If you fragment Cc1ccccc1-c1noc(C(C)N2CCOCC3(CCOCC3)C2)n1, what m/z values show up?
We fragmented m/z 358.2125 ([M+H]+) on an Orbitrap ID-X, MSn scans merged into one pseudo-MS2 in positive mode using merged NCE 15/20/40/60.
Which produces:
42.0338  0.09 [C2H4N+]
55.0542  0.04 [C4H7+]
58.0650  0.02 [C3H8N+]
70.0650  0.21 [C4H8N+]
72.0806  0.08 [C4H10N+]
79.0541  0.03 [C6H7+]
81.0698  0.03 [C6H9+]
83.0490  0.03 [C5H7O+]
86.0963  0.10 [C5H12N+]
100.0756  0.04 [C5H10NO+]
102.0912  0.02 [C5H12NO+]
198.1489  1.00 [C11H20NO2+]
